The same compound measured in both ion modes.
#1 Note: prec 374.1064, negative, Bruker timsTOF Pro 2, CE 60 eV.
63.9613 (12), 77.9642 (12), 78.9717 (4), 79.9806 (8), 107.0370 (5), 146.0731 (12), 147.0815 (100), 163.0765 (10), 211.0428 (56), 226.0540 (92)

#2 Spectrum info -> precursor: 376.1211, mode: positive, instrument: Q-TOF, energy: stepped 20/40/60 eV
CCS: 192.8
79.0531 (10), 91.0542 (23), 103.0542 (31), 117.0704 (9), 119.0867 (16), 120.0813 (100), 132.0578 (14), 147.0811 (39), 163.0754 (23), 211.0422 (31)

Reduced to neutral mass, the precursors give 375.1137 from 374.1064 as [M-H]-; 375.1138 from 376.1211 as [M+H]+.
Q: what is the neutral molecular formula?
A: C19H21NO5S
Q: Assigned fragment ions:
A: from the [M-H]- precursor, 226.0540 C10H12NO3S-; 211.0428 C10H11O3S-; 147.0815 C10H11O-; 146.0731 C10H10O-; 63.9613 O2S-
Q: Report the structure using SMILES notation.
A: O1c2ccc(S(=O)(=O)NC(Cc3ccccc3)C(=O)O)cc2CC1(C)C
